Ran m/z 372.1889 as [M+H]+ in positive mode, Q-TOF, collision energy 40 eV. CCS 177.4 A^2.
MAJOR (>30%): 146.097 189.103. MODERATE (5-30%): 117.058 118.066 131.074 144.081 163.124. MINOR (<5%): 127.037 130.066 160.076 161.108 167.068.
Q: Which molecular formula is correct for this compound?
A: C21H23F2N3O
Q: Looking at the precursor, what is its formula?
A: C21H24F2N3O+
Q: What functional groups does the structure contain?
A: urea, benzene ring, pyridine, piperidine, aryl fluoride
Q: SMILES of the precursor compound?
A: O=C(NCC1(c2ccc(F)cc2F)CC1)N1CCC(c2ccccn2)CC1
Q: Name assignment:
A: N-{[1-(2,4-difluorophenyl)cyclopropyl]methyl}-4-(pyridin-2-yl)piperidine-1-carboxamide
